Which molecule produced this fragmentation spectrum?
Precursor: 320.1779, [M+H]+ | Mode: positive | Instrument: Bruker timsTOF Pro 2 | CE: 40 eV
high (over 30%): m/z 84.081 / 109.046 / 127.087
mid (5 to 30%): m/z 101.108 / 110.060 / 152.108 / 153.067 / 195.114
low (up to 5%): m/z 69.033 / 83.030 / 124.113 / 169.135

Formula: C17H22FN3O2
Smiles: C1CC1C(=O)N1CCC(NC(=O)NCc2cccc(F)c2)CC1
Name: 1-(1-cyclopropanecarbonylpiperidin-4-yl)-3-[(3-fluorophenyl)methyl]urea
